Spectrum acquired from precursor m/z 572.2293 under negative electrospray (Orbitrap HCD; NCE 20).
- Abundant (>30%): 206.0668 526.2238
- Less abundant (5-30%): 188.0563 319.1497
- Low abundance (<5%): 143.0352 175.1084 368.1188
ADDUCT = [M+HCOO]-
CANDIDATE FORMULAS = C24H37N3O8S (+1.8 ppm), C18H39F2N3O10S (-2.5 ppm), C20H37N3O13 (-2.9 ppm), C21H42Cl2F3N3O2S (-3.0 ppm); 145 CHNOPSFCl formulas within 5 ppm
FORMULA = C20H37N3O13
SMILES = CNC1CC(N)C(O)C(OC2OC(CO)C(O)C3OC4(OC(C(N)CO)C(O)C(O)C4O)OC23)C1O
NAME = hygromycin b
